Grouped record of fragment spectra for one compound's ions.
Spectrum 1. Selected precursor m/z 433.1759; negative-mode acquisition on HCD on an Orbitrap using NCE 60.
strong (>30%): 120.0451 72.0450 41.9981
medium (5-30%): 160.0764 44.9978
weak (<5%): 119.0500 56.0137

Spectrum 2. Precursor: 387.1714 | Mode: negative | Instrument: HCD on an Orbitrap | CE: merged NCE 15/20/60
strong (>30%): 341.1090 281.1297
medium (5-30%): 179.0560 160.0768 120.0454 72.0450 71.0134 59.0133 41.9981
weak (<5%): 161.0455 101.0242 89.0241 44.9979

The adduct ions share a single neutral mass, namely 388.1777 from 433.1759 as [M+HCOO]-; 388.1787 from 387.1714 as [M-H]-.
FORMULA: C24H24N2O3
FRAGMENTS: from the [M+HCOO]- precursor, 160.0764 C10H10NO-, 120.0451 C7H6NO-, 72.0450 C3H6NO-, 56.0137 C2H2NO-, 41.9981 CNO-
SMILES: CN(Cc1ccc(O)cc1)C(=O)CC(NC(=O)c1ccccc1)c1ccccc1
